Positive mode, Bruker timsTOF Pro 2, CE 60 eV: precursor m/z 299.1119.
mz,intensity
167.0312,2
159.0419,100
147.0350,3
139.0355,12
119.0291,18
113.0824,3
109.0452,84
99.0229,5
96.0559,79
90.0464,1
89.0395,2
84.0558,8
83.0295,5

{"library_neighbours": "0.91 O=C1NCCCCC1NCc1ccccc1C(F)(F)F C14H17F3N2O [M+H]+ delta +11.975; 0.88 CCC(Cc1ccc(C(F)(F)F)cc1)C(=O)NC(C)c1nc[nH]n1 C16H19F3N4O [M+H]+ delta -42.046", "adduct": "[M+H]+", "formula": "C13H13F3N4O", "fragments": "159.0419 C8H6F3+, 139.0355 C8H5F2+, 119.0291 C8H4F+, 109.0452 C7H6F+, 96.0559 C4H6N3+", "groups": "amide, benzene ring, trifluoromethyl", "smiles": "C(F)(F)(F)c1cccc(CC(=O)NCc2n[nH]c(C)n2)c1"}
